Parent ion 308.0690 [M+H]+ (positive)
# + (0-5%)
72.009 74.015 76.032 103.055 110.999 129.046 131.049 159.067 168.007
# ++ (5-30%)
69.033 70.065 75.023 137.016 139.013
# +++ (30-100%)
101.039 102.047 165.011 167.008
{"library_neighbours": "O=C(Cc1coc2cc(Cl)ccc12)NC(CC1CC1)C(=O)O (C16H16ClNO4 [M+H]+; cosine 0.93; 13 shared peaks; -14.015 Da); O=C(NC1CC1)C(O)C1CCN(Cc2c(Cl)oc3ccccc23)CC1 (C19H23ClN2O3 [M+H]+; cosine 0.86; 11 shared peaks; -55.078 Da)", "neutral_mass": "307.0611", "formula": "C15H14ClNO4", "fragments": "165.011 C9H6ClO+, 102.047 C8H6+, 101.039 C8H5+", "smiles": "OC(=O)C1(C)CN(C(=O)Cc2coc3cc(Cl)ccc23)C1", "instrument": "Bruker timsTOF Pro 2", "collision_energy": "60 eV", "ccs": "172.4"}
